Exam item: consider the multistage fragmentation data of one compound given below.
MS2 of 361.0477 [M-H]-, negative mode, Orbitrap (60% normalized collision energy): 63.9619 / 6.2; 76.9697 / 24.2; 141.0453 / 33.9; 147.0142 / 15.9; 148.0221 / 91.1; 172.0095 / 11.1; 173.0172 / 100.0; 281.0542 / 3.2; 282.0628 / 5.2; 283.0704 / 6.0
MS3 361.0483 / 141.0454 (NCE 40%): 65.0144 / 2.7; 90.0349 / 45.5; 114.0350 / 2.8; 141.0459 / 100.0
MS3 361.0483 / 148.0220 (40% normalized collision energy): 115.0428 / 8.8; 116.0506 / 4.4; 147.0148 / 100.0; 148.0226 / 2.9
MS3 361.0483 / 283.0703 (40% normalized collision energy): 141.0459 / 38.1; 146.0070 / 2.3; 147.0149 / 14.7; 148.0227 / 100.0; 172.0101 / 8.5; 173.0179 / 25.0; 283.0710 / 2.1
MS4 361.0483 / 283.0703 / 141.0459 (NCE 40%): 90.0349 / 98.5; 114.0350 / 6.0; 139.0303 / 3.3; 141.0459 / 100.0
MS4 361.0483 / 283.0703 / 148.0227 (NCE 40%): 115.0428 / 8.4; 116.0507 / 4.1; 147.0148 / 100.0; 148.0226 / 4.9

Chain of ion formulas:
C17H14FN2O2S2-, minus CH2O2S gives C16H12FN2S-
1. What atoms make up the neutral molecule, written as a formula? C17H15FN2O2S2
2. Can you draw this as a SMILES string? CS(=O)(=O)Nc1ccc(-c2csc(Cc3ccc(F)cc3)n2)cc1
